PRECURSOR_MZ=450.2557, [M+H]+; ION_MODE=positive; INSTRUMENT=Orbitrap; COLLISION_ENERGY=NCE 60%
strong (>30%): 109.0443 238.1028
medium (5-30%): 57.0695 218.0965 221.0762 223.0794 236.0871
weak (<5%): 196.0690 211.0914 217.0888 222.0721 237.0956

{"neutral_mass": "449.2479", "fragments": "238.1028 C16H13FN+, 236.0871 C16H11FN+, 109.0443 C7H6F+", "formula": "C27H32FN3O2", "rdbe": "13", "groups": "amide, tertiary amine, benzene ring, indole, piperidine, aryl fluoride", "name": "1-({1-[(4-FLUOROPHENYL)METHYL]-1H-INDOL-2-YL}METHYL)-N-[(OXOLAN-2-YL)METHYL]PIPERIDINE-4-CARBOXAMIDE", "smiles": "N1(Cc2cc3ccccc3n2Cc2ccc(F)cc2)CCC(C(=O)NCC2CCCO2)CC1"}
